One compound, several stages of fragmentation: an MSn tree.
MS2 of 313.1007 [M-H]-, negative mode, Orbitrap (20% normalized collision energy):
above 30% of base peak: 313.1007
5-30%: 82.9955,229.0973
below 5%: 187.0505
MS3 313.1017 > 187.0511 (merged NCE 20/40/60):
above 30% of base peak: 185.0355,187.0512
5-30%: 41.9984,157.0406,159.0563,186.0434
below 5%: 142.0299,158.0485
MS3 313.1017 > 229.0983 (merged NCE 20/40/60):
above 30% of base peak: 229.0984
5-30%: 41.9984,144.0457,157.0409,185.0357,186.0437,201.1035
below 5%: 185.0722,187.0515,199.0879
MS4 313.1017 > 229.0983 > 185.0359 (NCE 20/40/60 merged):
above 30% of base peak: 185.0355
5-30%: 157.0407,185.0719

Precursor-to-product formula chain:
C17H17N2O2S- -(C7H10S)-> C10H7N2O2-
C17H17N2O2S- -(C4H4S)-> C13H13N2O2- -(C3H8)-> C10H5N2O2-
{"formula": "C17H18N2O2S", "smiles": "CCCN1C(=O)CCc2cc(NC(=O)c3cccs3)ccc21"}
